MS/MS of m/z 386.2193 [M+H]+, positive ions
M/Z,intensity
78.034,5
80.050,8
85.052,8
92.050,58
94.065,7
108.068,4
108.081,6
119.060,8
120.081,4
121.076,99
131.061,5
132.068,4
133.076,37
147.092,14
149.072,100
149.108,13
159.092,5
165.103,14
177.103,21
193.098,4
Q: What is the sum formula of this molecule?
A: C20H27N5O3
Q: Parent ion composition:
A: C20H28N5O3+
Q: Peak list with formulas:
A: 177.103 C10H13N2O+; 149.072 C8H9N2O+; 133.076 C8H9N2+; 121.076 C7H9N2+; 92.050 C6H6N+
Q: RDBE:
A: 10
Q: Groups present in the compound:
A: amide; pyridine; morpholine; pyrazole
Q: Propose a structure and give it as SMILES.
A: CC1Cc2c(nn(C)c2C(=O)NCc2cccnc2N2CCOCC2)C(C)O1
Q: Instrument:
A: Bruker timsTOF Pro 2
Q: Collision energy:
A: 60 eV
Q: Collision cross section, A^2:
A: 202.5
